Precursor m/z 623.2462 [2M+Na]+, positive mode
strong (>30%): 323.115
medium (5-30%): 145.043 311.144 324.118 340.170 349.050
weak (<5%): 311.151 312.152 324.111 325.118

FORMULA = C17H17FN2O2
PRECURSOR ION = C34H34F2N4NaO4+
INSTRUMENT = Bruker timsTOF Pro 2
COLLISION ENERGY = stepped 20/40/60 eV
CCS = 245.9
